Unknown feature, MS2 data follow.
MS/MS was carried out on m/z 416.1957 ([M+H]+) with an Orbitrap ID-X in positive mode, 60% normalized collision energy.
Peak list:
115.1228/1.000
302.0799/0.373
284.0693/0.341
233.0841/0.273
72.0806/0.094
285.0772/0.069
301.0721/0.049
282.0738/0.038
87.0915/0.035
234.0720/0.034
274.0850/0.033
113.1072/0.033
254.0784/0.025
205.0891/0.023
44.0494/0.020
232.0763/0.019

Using [M+H]+, the arithmetic 416.1957 - 1.0073 gives 415.1884 Da for M.
Formula: C23H24F3N3O, +3.1 ppm, RDBE 12 (one of 55 candidates at 5 ppm).
Major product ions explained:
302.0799 C17H11F3NO+, loss of C6H14N2
301.0721 C17H10F3NO+, loss of C6H15N2
285.0772 C17H10F3N+, loss of C6H15N2O
284.0693 C17H9F3N+, loss of C6H16N2O
233.0841 C16H11NO+, loss of C7H14F3N2
115.1228 C6H15N2+, loss of C17H10F3NO
72.0806 C4H10N+, loss of C19H15F3N2O
Candidate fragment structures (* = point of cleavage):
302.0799 *C(c1ccc(C(F)(F)F)cc1)c1ccc2cccnc2c1O
301.0721 *C(c1ccc(C(F)(F)F)cc1)c1ccc2cccnc2c1O
285.0772 *c1c(C(*)c2ccc(C(F)(F)F)cc2)ccc2cccnc12
284.0693 *c1c(C(*)c2ccc(C(F)(F)F)cc2)ccc2cccnc12
The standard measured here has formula C23H24F3N3O and structure c1(C(F)(F)F)ccc(C(c2ccc3cccnc3c2O)N2CCN(CC)CC2)cc1.
